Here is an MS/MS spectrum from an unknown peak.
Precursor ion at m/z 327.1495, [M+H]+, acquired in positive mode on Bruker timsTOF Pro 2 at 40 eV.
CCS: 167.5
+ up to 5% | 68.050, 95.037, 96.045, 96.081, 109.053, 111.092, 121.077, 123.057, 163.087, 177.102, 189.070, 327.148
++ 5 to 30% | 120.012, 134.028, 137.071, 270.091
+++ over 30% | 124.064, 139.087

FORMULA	C14H22N4O3S
SMILES	CN(C)c1ncccc1OC1CCN(S(=O)(=O)N2CCC2)C1
